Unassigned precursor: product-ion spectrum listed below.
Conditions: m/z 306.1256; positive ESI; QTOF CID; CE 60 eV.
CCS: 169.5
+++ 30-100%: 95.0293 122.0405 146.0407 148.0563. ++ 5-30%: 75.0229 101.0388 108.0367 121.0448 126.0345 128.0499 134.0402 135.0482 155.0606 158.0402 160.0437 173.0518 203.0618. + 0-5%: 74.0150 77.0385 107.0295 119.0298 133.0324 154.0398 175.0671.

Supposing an [M+H]+ ion, M works out to 306.1256 - 1.0073 = 305.1183 Da.
Elemental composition C15H16FN3O3 (+2.5 ppm, RDBE 9), picked from 40 formulas within 10 ppm.
My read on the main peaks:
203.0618 C11H8FN2O+, loss of C4H9NO2
173.0518 C10H6FN2+, loss of C5H11NO3
160.0437 C9H5FN2+, loss of C6H12NO3
155.0606 C10H7N2+, loss of C5H10FNO3
146.0407 C9H5FN+, loss of C6H12N2O3
95.0293 C6H4F+, loss of C9H13N3O3
75.0229 C6H3+, loss of C9H14FN3O3
Observed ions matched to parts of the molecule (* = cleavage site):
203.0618 *C(=O)c1nn(-c2ccc(F)cc2)cc1C
173.0518 *c1nn(-c2ccc(F)cc2)cc1C
160.0437 *c1cn(-c2ccc(F)cc2)nc1*
155.0606 *c1ccc(-n2cc(C)c(*)n2)cc1
Candidate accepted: Cc1cn(-c2ccc(F)cc2)nc1C(=O)N(C)C(C)C(=O)O, C15H16FN3O3.
